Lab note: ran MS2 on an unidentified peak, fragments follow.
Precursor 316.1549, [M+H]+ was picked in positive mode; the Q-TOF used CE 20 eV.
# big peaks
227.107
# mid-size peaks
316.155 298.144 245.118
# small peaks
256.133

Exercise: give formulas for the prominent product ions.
298.144 C18H20NO3+, 256.133 C16H18NO2+, 227.107 C15H15O2+
What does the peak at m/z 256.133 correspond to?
C16H18NO2+
What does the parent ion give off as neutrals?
H2O (water) to 298.144; C2H4O2 (acetic acid) to 256.133
Molecular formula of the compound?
C18H21NO4
double_bond_equivalents:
9
Canonical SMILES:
CC(C)(C)c1ccc(-c2ccc(C(=O)NCCC(=O)O)o2)cc1
